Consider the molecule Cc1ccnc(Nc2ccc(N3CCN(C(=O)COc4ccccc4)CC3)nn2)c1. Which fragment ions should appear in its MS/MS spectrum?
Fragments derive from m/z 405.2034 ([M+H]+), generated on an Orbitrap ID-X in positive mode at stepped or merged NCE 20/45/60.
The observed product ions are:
110.060 / 54 | 170.071 / 59 | 185.082 / 93 | 187.098 / 51 | 214.109 / 585 | 226.109 / 75 | 228.124 / 65 | 269.151 / 24 | 271.167 / 73 | 283.167 / 89 | 405.203 / 1000
